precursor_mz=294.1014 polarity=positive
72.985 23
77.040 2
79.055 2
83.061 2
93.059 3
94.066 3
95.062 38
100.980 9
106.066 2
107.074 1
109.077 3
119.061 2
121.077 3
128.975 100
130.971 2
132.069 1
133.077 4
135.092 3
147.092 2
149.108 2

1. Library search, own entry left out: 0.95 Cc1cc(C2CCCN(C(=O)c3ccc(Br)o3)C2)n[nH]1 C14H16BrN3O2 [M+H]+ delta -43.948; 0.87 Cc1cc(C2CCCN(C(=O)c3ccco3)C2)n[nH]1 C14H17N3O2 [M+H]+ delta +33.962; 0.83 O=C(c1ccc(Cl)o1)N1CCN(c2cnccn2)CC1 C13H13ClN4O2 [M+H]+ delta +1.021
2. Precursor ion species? [M+H]+
3. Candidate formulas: C10H17FN3O4P (+0.2 ppm), C12H15N5O2S (-1.8 ppm), C14H16ClN3O2 (+3.5 ppm), C9H14ClF2N7 (-8.9 ppm); 37 CHNOPSFCl formulas within 10 ppm
4. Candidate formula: C14H16ClN3O2
5. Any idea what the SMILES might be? Cc1cc(C2CCCN(C(=O)c3ccc(Cl)o3)C2)n[nH]1
6. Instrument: Bruker timsTOF Pro 2
7. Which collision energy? 60 eV
8. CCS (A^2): 166.0
